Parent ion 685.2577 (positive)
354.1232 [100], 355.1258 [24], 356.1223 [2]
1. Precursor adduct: [2M+Na]+
2. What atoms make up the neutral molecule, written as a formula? C17H18FN3O3
3. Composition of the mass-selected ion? C34H36F2N6NaO6+
4. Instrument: Bruker timsTOF Pro 2
5. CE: 20 eV
6. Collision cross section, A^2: 267.8
